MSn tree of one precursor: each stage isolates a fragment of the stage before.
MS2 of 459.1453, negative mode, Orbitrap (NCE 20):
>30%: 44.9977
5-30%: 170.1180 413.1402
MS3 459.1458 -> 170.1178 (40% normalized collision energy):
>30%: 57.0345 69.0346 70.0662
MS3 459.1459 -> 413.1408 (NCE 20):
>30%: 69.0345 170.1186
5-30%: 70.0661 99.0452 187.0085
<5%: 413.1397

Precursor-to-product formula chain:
C21H29Cl2N2O5- -(C12H13Cl2NO3)-> C9H16NO2-
C21H29Cl2N2O5- -(CH2O2)-> C20H27Cl2N2O3-
1. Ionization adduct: [M+HCOO]-
2. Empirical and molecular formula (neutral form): C20H28Cl2N2O3
3. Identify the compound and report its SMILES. C1CC2(CCOCC2)OCCN1C(=O)NCC(C)(C)c1ccc(Cl)c(Cl)c1
